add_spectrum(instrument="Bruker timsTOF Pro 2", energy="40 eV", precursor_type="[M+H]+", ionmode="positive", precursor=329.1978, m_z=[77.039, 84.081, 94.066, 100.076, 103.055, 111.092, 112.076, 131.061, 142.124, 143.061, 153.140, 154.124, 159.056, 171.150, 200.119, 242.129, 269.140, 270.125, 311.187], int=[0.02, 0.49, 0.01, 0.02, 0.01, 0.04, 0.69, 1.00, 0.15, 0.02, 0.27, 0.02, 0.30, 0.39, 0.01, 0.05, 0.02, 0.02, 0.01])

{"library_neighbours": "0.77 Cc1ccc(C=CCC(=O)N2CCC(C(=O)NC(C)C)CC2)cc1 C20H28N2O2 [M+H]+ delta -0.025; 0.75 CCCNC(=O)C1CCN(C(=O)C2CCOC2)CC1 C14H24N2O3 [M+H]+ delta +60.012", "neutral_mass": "328.1899", "candidate_formulas": "C18H24N4O2 (+1.8 ppm), C18H32OS2 (+3.2 ppm), C17H28O6 (+5.9 ppm), C14H30ClFN2O3 (-7.2 ppm), C13H22F2N8 (-9.2 ppm); 29 CHNOPSFCl formulas within 10 ppm", "formula": "C18H24N4O2", "fragments": "131.061 C8H7N2+; 112.076 C6H10NO+; 84.081 C5H10N+", "name": "1-[2-(1H-indazol-6-yl)acetyl]-N-propylpiperidine-3-carboxamide", "smiles": "CCCNC(=O)C1CCCN(C(=O)Cc2ccc3cn[nH]c3c2)C1"}
